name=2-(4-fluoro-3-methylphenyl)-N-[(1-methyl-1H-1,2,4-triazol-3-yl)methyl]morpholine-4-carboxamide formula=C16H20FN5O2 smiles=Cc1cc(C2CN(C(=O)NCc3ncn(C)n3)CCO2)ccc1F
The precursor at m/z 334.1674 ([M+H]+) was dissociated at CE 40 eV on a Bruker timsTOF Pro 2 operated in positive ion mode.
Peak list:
MZ = [96.056, 196.114, 151.080, 139.062, 178.103, 152.087, 137.077, 149.071]
rel = [1000, 403, 230, 143, 102, 100, 90, 84]
label = ["C4H6N3+", "C11H15FNO+", "C9H10FN+", "", "C11H13FN+", "C9H11FN+", "C9H10F+", ""]
Ion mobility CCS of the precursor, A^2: 182.2
